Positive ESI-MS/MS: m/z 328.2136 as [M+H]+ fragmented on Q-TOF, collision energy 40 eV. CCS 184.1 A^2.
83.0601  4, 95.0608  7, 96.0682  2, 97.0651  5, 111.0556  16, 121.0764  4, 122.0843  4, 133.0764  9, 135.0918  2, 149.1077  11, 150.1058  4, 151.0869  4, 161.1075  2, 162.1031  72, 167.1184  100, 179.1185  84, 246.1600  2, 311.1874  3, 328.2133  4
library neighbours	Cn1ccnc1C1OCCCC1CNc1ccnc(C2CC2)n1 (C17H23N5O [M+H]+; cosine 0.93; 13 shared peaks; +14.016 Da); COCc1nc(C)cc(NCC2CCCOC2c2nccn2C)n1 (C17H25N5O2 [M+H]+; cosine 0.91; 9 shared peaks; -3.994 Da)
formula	C18H25N5O
fragments	179.1185 C10H15N2O+; 167.1184 C9H15N2O+; 162.1031 C9H12N3+; 149.1077 C9H13N2+; 111.0556 C5H7N2O+
groups	imidazole, pyrimidine
smiles	Cc1cc(NCC2CCCOC2c2nccn2C)nc(C2CC2)n1
